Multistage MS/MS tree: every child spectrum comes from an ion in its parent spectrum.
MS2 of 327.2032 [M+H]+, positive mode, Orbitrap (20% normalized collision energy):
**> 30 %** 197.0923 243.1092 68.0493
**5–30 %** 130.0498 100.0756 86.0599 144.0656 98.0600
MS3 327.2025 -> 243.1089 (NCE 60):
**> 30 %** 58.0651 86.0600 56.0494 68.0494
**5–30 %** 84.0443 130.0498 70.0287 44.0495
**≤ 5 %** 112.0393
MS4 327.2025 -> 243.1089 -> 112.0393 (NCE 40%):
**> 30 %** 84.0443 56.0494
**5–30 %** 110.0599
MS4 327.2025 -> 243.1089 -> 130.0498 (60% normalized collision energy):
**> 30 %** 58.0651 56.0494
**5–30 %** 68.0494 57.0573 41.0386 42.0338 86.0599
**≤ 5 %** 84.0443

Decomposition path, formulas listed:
C15H27N4O4+ -(C6H12)-> C9H15N4O4+ -(C4H9N3O2)-> C5H6NO2+
C15H27N4O4+ -(C6H12)-> C9H15N4O4+ -(C4H7N3O)-> C5H8NO3+
- Molecular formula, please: C15H26N4O4
- Candidate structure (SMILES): CC(C)CC(C)OC(=O)N1CCOC(Cn2cc(CO)nn2)C1
